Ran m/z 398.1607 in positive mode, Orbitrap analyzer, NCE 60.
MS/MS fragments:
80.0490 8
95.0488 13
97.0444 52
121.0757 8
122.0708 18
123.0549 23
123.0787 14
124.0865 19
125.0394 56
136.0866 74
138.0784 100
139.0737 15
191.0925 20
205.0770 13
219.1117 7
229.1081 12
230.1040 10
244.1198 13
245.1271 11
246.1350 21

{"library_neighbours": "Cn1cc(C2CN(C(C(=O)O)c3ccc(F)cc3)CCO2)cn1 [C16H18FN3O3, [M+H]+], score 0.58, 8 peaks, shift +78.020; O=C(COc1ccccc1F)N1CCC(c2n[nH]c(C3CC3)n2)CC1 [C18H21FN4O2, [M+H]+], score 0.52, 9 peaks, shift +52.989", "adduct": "[M+H]+", "candidate_formulas": "C20H23ClF3N3 (+0.4 ppm), C15H29ClFN5S2 (-0.7 ppm), C10H26F3N7O2S2 (-1.8 ppm), C14H24F5NO6 (+2.6 ppm), C20H20FN5O3 (-4.0 ppm); 53 CHNOPSFCl formulas within 5 ppm", "formula": "C20H20FN5O3", "fragments": "246.1350 C12H16N5O+; 136.0866 C7H10N3+; 125.0394 C7H6FO+; 123.0549 C6H7N2O+; 97.0444 C6H6F+", "smiles": "Fc1ccccc1OCC(=O)Nc1cc(C2CC2)nn1-c1nc(=O)c(C)c(C)[nH]1"}
